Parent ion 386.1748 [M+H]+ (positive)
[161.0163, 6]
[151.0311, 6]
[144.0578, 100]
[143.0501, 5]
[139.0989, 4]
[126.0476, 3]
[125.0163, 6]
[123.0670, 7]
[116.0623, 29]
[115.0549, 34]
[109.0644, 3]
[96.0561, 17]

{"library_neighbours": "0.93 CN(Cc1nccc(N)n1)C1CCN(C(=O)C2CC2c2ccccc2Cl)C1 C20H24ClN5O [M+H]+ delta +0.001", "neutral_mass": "385.1669", "candidate_formulas": "C20H24ClN5O (+1.5 ppm), C16H30Cl2FN3O2 (-6.2 ppm), C17H34Cl2NO2P (-7.5 ppm); 82 CHNOPSFCl formulas within 10 ppm", "formula": "C20H24ClN5O", "fragments": "161.0163 C10H6Cl+; 151.0311 C9H8Cl+; 143.0501 C10H7O+; 125.0163 C7H6Cl+; 123.0670 C5H7N4+; 116.0623 C9H8+; 115.0549 C9H7+; 96.0561 C4H6N3+", "diagnostic_ions": "125.0163 = chlorobenzyl", "groups": "amide, tertiary amine, benzene ring, pyrrolidine, pyrimidine, aryl chloride", "smiles": "CN(Cc1nccc(N)n1)C1CCN(C(=O)C2CC2c2ccc(Cl)cc2)C1", "name": "2-[({1-[2-(4-chlorophenyl)cyclopropanecarbonyl]pyrrolidin-3-yl}(methyl)amino)methyl]pyrimidin-4-amine", "instrument": "Bruker timsTOF Pro 2", "collision_energy": "60 eV", "ccs": "196.5"}
